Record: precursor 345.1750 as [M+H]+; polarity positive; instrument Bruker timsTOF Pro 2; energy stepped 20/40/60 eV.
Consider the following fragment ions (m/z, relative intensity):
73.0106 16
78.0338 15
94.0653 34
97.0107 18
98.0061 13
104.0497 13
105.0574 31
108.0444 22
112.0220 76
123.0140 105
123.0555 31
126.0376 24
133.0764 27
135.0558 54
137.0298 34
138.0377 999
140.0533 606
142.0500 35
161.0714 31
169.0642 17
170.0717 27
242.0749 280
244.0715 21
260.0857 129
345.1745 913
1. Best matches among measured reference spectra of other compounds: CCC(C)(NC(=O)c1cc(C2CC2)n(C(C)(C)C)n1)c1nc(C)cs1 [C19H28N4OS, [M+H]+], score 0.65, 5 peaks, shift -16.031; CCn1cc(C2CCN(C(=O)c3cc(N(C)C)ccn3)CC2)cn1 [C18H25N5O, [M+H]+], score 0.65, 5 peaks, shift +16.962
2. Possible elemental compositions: C15H31ClFO3P (-1.8 ppm), C18H24N4OS (+1.9 ppm), C16H26FN2O3P (+3.5 ppm), C15H22F2N4O3 (+5.0 ppm); 49 CHNOPSFCl formulas within 10 ppm
3. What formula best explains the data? C18H24N4OS
4. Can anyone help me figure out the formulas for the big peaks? 260.0857 C13H14N3OS+, 242.0749 C13H12N3S+, 140.0533 C7H10NS+, 138.0377 C7H8NS+, 123.0140 C6H5NS+
5. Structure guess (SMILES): Cc1csc(CCCNc2ncccc2C(=O)N2CCCCC2)n1
6. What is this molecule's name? N-[3-(4-methyl-1,3-thiazol-2-yl)propyl]-3-(piperidine-1-carbonyl)pyridin-2-amine
